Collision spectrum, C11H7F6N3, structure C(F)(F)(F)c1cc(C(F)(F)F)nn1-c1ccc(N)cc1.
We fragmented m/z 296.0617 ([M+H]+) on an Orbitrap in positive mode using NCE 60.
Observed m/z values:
65.0384(934)|92.0492(515) (C6H6N+)|93.0571(463) (C6H7N+)|
132.0680(1000)|158.0713(364) (C9H8N3+)|180.0491(312)|
181.0580(306)|200.0552(321)|207.0609(315) (C10H7F2N3+)|
227.0671(421) (C10H8F3N3+)|236.0441(321) (C11H5F3N3+)|256.0496(355) (C11H6F4N3+)|
259.0290(469) (C11H4F5N2+)
